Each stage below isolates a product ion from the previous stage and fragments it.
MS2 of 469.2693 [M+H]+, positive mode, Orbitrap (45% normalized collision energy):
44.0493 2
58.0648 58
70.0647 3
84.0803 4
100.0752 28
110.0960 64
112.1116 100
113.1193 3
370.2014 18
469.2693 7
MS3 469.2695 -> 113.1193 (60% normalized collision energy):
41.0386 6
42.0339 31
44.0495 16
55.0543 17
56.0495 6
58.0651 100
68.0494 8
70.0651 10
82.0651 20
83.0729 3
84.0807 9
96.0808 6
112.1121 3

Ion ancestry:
C27H37N2O5+ -(C20H22NO5)-> C7H15N+
1. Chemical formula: C27H36N2O5
2. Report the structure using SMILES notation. CCC(=O)N1CCOc2c(cc(-c3ccc(OC)c(OC)c3)cc2OCC2CCCN(C)C2)C1
3. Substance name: I-CBP112
